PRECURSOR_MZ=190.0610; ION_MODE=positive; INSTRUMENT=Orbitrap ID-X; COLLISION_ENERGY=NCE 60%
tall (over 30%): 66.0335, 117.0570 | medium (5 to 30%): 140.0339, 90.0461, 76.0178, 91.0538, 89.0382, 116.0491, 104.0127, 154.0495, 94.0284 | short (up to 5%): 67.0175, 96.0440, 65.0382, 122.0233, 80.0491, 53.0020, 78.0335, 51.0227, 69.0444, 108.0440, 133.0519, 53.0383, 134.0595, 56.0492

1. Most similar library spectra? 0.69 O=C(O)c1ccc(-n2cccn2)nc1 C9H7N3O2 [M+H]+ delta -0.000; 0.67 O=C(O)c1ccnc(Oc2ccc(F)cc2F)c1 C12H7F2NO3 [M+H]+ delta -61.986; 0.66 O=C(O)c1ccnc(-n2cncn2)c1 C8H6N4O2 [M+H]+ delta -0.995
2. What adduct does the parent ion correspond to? [M+H]+
3. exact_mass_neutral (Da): 189.0538
4. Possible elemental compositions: C9H7N3O2 (-0.5 ppm), C6H11ClF3N (+2.7 ppm)
5. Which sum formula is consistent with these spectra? C9H7N3O2
